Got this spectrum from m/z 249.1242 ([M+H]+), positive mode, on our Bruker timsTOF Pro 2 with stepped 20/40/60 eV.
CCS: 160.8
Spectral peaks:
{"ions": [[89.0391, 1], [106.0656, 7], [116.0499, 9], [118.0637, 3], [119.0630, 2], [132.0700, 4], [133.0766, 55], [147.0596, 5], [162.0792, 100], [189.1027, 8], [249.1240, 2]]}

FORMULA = C13H16N2O3
SMILES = COC(=O)C(C)Nc1ccc2c(c1)CC(=O)N2C
